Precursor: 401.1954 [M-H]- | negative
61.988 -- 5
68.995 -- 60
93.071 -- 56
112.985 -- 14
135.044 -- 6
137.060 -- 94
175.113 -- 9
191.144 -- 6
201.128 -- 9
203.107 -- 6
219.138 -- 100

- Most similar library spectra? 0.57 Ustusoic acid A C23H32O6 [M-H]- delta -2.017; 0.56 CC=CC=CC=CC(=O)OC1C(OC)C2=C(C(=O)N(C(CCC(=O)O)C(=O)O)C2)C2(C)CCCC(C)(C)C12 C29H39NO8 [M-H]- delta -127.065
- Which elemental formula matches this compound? C23H30O6
- Which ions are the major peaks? 219.138 C14H19O2-; 201.128 C14H17O-; 175.113 C12H15O-; 137.060 C8H9O2-; 93.071 C7H9-
- Is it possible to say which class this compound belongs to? Fatty acid esters
- Biosynthetic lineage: Terpenoids; Sesquiterpenoids
- Connectivity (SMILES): CC=CC=CC=CC(=O)OC1C=C(C=O)C(O)(C(=O)O)C2(C)CCCC(C)(C)C12
- Compound: Ustusoic acid B
- Known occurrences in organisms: Aspergillus ustus
- Instrument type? Orbitrap ID-X
- CE: NCE 60
